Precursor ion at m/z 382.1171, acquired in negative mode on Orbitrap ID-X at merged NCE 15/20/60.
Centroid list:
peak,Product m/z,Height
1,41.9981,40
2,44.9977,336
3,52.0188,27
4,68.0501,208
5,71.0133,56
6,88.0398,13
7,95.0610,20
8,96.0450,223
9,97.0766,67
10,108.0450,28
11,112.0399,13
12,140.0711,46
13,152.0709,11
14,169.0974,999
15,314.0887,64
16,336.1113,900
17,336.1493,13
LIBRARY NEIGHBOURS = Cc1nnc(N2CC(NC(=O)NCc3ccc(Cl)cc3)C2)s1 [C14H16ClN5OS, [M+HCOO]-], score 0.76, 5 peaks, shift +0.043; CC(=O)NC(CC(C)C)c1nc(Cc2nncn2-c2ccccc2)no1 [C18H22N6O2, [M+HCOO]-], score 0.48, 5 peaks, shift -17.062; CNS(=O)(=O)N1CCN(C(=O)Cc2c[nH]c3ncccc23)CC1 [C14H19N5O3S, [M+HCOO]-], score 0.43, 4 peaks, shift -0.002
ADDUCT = [M+HCOO]-
CANDIDATE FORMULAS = C14H22ClF2N3S (-0.6 ppm), C16H20ClN3O3 (-1.3 ppm), C12H18F3N5OS (+1.4 ppm), C8H22Cl2FN7O2 (-2.1 ppm); 30 CHNOPSFCl formulas within 5 ppm
FORMULA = C16H20ClN3O3
FRAGMENTS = 336.1113 C16H19ClN3O3-, 169.0974 C8H13N2O2-, 140.0711 C7H10NO2-, 97.0766 C5H9N2-, 96.0450 C5H6NO-, 71.0133 C3H3O2-, 68.0501 C4H6N-, 41.9981 CNO-
DIAGNOSTIC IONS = 41.9981 = cyanate
SMILES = CC1OC2(CCN(C(=O)NCc3ccccc3Cl)CC2)NC1=O
